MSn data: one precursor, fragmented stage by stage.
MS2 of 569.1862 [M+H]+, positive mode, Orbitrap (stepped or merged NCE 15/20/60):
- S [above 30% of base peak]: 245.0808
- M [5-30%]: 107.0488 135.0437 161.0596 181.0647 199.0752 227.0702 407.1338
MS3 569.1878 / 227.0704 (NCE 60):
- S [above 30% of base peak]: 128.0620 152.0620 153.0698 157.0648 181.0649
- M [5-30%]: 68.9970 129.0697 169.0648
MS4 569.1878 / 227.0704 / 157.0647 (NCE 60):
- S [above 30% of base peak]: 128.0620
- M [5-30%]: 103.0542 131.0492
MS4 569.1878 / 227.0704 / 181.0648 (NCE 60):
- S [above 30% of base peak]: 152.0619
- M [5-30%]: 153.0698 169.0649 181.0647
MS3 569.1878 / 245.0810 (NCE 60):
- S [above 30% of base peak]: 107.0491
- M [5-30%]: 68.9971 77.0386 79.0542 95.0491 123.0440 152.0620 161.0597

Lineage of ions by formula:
C26H33O14+, minus C12H22O11 gives C14H11O3+, minus CH2O2 gives C13H9O+
C26H33O14+, minus C12H20O10 gives C14H13O4+
Neutral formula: C26H32O14
Substance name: Mulberroside A
Structure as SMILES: OCC1OC(Oc2cc(O)cc(C=Cc3ccc(OC4OC(CO)C(O)C(O)C4O)cc3O)c2)C(O)C(O)C1O
